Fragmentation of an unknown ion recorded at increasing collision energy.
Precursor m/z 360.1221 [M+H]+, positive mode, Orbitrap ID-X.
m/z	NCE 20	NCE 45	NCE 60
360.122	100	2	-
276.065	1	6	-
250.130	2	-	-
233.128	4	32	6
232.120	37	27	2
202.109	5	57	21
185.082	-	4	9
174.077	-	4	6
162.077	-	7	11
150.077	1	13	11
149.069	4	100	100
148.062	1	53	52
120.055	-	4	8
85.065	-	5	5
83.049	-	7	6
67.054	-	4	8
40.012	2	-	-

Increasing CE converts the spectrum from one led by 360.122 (C17H19ClN5O2+) to one led by 149.069 (C6H7N5+).
{"formula": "C17H18ClN5O2", "smiles": "Nc1ncnc2c1c(COc1cccc(Cl)c1)nn2C1CCOCC1"}
